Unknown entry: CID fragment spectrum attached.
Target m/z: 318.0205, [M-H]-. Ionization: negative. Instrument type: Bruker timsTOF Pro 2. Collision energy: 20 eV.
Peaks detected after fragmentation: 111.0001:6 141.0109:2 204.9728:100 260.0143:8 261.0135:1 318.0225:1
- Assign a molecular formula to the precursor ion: C12H13ClNO5S-
- Which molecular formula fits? C12H14ClNO5S
- Molecular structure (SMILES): C=CCN(CC(=O)O)S(=O)(=O)c1ccc(OC)c(Cl)c1
